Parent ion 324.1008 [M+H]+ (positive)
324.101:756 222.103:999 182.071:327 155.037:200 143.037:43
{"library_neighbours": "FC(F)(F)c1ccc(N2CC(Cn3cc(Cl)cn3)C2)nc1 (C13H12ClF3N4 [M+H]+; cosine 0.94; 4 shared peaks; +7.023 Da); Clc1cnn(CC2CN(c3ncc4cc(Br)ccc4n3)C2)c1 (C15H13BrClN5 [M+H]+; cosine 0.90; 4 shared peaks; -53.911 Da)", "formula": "C17H14ClN5", "rdbe": "13", "smiles": "N#Cc1cc(N2CC(Cn3cc(Cl)cn3)C2)nc2ccccc12", "instrument": "Orbitrap ID-X", "collision_energy": "30% (normalized)"}
